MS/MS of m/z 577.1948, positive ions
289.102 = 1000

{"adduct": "[2M+H]+", "formula": "C12H17FN2O3S", "precursor_ion": "C24H35F2N4O6S2+", "instrument": "Bruker timsTOF Pro 2", "collision_energy": "20 eV", "ccs": "221.5"}
